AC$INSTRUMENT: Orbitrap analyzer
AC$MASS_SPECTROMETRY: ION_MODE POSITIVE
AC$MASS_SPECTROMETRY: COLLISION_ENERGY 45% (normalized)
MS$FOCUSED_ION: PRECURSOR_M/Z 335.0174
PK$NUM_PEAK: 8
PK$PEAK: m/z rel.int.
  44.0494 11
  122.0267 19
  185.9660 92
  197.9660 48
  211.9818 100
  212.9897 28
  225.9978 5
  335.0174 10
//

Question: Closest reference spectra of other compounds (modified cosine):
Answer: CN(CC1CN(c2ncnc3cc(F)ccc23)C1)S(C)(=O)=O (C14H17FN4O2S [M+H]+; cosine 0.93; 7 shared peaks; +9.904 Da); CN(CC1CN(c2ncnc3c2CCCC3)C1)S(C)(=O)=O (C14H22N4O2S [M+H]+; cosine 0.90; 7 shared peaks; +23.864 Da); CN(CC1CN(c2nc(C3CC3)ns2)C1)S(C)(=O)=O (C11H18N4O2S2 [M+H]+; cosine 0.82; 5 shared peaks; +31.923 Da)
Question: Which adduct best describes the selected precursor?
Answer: [M+H]+
Question: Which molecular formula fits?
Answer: C10H15BrN4O2S
Question: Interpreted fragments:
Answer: 225.9978 C8H9BrN3+; 211.9818 C7H7BrN3+; 197.9660 C6H5BrN3+; 185.9660 C5H5BrN3+; 122.0267 C3H8NO2S+; 44.0494 C2H6N+
Question: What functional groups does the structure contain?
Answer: sulfonamide; pyrimidine; aryl bromide
Question: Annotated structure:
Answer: CN(CC1CN(c2ncc(Br)cn2)C1)S(C)(=O)=O
